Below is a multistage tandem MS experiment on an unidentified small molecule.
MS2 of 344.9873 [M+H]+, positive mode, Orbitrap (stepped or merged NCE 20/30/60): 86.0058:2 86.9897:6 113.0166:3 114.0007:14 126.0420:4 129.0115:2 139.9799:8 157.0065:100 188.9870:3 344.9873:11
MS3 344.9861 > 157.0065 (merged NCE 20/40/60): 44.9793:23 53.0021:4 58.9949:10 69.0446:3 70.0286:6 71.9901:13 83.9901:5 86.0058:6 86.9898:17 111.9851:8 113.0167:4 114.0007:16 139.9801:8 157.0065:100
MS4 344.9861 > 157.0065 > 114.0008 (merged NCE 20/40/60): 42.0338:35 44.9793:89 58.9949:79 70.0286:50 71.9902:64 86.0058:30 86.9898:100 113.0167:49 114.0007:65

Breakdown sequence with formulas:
C13H11Cl2N2O3S+ -(C8H6Cl2O)-> C5H5N2O2S+ -(CHNO)-> C4H4NOS+
{"formula": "C13H10Cl2N2O3S", "smiles": "O=C(CSCc1cc(=O)[nH]c(=O)[nH]1)c1ccc(Cl)cc1Cl"}
